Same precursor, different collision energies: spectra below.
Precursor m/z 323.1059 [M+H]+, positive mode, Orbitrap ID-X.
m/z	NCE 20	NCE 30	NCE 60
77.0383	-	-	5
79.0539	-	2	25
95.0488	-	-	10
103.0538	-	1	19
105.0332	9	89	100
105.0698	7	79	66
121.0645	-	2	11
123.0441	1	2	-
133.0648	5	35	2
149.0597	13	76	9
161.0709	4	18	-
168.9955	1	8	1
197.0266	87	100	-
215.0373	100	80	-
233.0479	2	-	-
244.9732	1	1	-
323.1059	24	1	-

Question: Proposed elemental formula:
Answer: C15H18N2O4S
Question: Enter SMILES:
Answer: CC(C)c1cc(NS(=O)(=O)c2cccc3c2OCCC3)no1
